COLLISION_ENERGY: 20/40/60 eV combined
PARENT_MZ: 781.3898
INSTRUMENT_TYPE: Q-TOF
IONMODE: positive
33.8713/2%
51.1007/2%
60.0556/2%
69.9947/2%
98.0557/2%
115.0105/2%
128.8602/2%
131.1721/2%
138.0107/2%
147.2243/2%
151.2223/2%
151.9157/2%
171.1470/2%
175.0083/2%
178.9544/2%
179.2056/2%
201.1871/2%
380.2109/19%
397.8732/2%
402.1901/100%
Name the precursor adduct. [2M+Na]+. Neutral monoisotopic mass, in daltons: 379.2008. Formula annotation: C21H25N5O2. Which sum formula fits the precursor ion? C42H50N10NaO4+. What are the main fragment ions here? 402.1901 C21H25N5NaO2+. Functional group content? amide, methoxy, benzene ring, pyrazole. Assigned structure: COCCn1cc2c(n1)C(NC(=O)c1cnn(Cc3ccccc3)c1)CCC2.
